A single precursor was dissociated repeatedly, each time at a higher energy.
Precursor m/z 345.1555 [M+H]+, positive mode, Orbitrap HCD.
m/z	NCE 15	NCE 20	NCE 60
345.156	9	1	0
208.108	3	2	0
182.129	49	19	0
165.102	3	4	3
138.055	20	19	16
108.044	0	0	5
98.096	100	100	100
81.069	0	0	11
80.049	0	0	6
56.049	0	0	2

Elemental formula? C17H20N4O4. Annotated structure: Cc1noc(C2(NC(=O)Nc3ccc4c(c3)OCO4)CCCCC2)n1.
